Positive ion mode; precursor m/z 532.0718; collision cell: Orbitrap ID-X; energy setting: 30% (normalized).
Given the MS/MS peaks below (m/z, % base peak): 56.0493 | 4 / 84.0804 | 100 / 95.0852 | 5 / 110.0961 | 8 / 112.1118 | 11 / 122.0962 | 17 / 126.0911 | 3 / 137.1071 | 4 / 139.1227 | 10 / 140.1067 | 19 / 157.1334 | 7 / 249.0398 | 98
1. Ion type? [M+H]+
2. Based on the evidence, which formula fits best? C21H21F3IN3O2
3. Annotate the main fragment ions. 249.0398 C13H6F3NO+, 140.1067 C8H14NO+, 122.0962 C8H12N+, 112.1118 C7H14N+, 84.0804 C5H10N+
4. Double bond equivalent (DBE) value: 11
5. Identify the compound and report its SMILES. Fc1ccc(C(=O)N2CC(O)(C3CCCCN3)C2)c(Nc2ccc(I)cc2F)c1F
6. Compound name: Cobimetinib
